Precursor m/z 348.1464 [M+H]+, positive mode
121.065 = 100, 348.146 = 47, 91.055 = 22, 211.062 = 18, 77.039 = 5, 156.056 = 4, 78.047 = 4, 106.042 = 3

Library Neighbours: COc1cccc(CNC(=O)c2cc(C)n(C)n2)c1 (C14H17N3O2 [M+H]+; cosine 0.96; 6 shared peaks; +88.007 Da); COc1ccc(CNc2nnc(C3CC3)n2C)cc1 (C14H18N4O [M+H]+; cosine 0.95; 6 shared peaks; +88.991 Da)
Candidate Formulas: C19H17N5O2 (+2.6 ppm), C15H23ClFN3O3 (-6.0 ppm), C12H26FNO7S (-6.6 ppm), C12H22FN7S2 (+8.4 ppm); 63 CHNOPSFCl formulas within 10 ppm
Formula: C19H17N5O2
Fragments: 211.062 C11H7N4O+; 156.056 C9H6N3+; 121.065 C8H9O+; 91.055 C7H7+; 77.039 C6H5+
Smiles: COc1cccc(CNC(=O)c2ccc(-n3ncc(C#N)c3N)cc2)c1
Instrument: Bruker timsTOF Pro 2
Collision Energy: 20/40/60 eV combined
Ccs: 194.3
